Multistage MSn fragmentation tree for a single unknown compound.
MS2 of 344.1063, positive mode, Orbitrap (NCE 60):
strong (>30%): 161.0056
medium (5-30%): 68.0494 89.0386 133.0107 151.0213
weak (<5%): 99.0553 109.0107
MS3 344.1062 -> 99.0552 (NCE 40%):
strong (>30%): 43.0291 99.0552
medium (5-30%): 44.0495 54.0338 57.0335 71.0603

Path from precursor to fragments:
C17H18N3O3S+ -(C13H11NO2S)-> C4H7N2O+
Which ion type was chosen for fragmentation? [M+H]+. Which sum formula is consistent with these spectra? C17H17N3O3S. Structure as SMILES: CCc1nnc(C2CC(O)CN2C(=O)c2csc3ccccc23)o1.
